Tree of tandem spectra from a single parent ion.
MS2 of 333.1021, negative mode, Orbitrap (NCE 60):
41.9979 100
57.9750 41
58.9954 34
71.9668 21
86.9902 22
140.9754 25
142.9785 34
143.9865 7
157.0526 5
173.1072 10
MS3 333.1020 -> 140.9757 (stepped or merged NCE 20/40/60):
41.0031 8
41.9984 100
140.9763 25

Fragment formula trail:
C15H17N4O3S- -(C11H16N2O)-> C4HN2O2S-
Adduct	[M-H]-
Formula	C15H18N4O3S
Name	N-(4-butylphenyl)-2-[(3,5-dioxo-2,3,4,5-tetrahydro-1,2,4-triazin-6-yl)sulfanyl]acetamide
Smiles	CCCCc1ccc(NC(=O)CSc2n[nH]c(=O)[nH]c2=O)cc1
